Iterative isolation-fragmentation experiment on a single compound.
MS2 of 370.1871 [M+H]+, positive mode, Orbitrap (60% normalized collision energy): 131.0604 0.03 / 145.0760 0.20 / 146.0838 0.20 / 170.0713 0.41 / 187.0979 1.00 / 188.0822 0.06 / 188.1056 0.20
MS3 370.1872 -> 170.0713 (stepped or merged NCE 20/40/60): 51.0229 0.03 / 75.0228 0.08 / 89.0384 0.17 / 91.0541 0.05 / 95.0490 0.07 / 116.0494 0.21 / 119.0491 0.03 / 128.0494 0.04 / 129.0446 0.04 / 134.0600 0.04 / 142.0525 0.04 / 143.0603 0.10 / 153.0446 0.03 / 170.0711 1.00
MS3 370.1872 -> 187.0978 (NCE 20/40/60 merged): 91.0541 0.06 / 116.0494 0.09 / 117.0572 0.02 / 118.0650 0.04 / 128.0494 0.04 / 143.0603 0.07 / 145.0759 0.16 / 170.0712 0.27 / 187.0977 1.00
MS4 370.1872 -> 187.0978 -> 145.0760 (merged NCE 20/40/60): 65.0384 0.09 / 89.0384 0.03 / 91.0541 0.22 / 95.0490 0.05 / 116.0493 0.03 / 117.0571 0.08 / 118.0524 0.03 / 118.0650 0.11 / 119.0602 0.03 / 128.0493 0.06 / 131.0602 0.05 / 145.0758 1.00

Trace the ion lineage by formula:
C19H24N5O3+ -(C9H16N2O3)-> C10H8N3+
C19H24N5O3+ -(C9H13NO3)-> C10H11N4+ -(CH2N2)-> C9H9N2+
Formula: C19H23N5O3
Name: trimetrexate
Smiles: COc1cc(NCc2ccc3nc(N)nc(N)c3c2C)cc(OC)c1OC
